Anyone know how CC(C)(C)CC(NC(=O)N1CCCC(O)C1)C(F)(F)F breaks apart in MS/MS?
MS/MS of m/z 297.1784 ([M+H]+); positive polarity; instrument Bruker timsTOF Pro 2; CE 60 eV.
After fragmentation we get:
m/e | 82.0290 | 82.0654 | 84.0814 | 102.0917
Int. | 5 | 7 | 100 | 3
ann | C4H4NO+ | C5H8N+ | C5H10N+ | C5H12NO+
Ion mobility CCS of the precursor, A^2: 164.4
